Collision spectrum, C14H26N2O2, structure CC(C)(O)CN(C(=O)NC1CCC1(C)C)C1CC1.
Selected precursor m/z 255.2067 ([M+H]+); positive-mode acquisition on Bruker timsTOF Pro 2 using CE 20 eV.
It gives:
112.113 999 C7H14N+
237.197 287 C14H25N2O+
130.123 131 C7H16NO+
155.118 53 C8H15N2O+
255.208 34 C14H27N2O2+
